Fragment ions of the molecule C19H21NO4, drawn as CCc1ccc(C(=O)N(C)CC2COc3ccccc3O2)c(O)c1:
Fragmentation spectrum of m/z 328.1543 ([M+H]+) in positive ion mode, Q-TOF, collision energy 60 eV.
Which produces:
high, >30% | 77.039	91.054	103.055	149.060
mid, 5-30% | 93.070	106.041	121.065	134.037
